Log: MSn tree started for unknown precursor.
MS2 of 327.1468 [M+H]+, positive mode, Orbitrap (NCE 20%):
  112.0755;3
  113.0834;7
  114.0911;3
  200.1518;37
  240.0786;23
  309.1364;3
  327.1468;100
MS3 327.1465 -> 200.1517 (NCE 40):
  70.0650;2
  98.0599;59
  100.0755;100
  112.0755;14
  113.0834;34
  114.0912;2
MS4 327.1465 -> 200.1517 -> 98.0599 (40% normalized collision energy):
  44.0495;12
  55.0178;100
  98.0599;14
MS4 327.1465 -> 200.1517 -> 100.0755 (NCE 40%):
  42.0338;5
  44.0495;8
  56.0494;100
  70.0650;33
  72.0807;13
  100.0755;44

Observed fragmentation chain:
C16H24ClN2O3+ -(C6H4ClO)-> C10H20N2O2+ -(C5H12NO)-> C5H8NO+
C16H24ClN2O3+ -(C6H4ClO)-> C10H20N2O2+ -(C5H10NO)-> C5H10NO+
Give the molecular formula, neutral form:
C16H23ClN2O3
What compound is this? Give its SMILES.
CC(C)(Oc1ccc(Cl)cc1)C(=O)NCCN1CCOCC1
